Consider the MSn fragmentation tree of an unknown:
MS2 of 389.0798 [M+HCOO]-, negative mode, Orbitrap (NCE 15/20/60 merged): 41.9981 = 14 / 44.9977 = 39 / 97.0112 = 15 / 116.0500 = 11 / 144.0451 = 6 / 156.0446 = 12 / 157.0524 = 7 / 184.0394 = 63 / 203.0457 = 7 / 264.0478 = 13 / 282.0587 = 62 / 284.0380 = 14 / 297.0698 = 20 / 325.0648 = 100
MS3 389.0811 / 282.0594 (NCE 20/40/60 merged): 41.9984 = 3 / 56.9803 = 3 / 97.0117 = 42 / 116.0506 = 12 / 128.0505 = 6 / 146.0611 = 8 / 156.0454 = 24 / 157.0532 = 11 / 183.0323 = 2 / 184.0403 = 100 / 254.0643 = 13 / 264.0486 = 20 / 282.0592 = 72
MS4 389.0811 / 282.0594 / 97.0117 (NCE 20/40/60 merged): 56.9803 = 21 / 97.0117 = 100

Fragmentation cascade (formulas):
C18H17N2O6S-, minus C2H5NO4 gives C16H12NO2S-, minus C11H7NO2 gives C5H5S-
Formula	C17H16N2O4S
Name	2-{3-hydroxy-3-[2-(5-methylthiophen-2-yl)-2-oxoethyl]-2-oxo-2,3-dihydro-1H-indol-1-yl}acetamide
Smiles	Cc1ccc(C(=O)CC2(O)C(=O)N(CC(N)=O)c3ccccc32)s1
